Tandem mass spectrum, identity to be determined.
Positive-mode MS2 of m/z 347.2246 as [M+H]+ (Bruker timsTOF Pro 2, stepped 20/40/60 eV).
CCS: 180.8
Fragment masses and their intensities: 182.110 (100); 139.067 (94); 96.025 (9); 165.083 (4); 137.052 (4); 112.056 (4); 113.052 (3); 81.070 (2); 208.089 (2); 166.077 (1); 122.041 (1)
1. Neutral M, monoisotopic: 346.2169
2. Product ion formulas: 182.110 C9H13FN3+; 165.083 C9H10FN2+; 139.067 C7H8FN2+; 137.052 C7H6FN2+; 96.025 C5H3FN+
3. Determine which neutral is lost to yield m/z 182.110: C10H15NO
4. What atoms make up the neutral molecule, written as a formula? C19H27FN4O
5. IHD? 8
6. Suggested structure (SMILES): O=C(NC1CCCC(C2CC2)C1)N1CCN(c2ccc(F)cn2)CC1
7. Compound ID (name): rac-N-[(1R,3S)-3-cyclopropylcyclohexyl]-4-(5-fluoropyridin-2-yl)piperazine-1-carboxamide
